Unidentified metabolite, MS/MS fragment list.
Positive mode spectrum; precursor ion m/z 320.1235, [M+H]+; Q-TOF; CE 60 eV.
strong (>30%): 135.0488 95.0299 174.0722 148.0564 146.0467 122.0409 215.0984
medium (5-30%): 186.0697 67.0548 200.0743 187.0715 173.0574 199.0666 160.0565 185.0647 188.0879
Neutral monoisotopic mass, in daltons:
319.1155
What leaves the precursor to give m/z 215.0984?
C3H7NOS
Assigned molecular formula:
C16H18FN3OS
SMILES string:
NC(=O)CCSCc1nn(-c2ccc(F)cc2)c2c1CCC2
Compound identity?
3-({[1-(4-fluorophenyl)-1H,4H,5H,6H-cyclopenta[c]pyrazol-3-yl]methyl}sulfanyl)propanamide
